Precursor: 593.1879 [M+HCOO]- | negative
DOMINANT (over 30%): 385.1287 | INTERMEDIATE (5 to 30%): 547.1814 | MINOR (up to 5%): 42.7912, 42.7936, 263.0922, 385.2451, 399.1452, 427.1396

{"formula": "C27H32O12", "fragments": "547.1814 C27H31O12-, 385.1287 C21H21O7-", "class": "Phenylpropanoids and polyketides > Flavonoids", "smiles": "COc1ccc(-c2oc3c(CCC(C)(C)O)c(OC4OC(CO)C(O)C(O)C4O)cc(O)c3c(=O)c2O)cc1", "name": "Maohuoside A", "instrument": "Orbitrap ID-X", "collision_energy": "20% (normalized)"}
